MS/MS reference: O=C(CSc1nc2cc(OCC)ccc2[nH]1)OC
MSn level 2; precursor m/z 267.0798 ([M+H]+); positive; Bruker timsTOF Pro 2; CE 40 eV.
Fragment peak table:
mz	INTENSITY %	Annotation
134.0478	4	C7H6N2O+
135.0555	9	C7H7N2O+
137.0170	7	C6H5N2S+
138.0011	11
165.0121	70	C7H5N2OS+
166.0198	100	C7H6N2OS+
167.0180	13
179.0274	15	C8H7N2OS+
193.0430	8	C9H9N2OS+
194.0511	20	C9H10N2OS+
207.0589	3	C10H11N2OS+
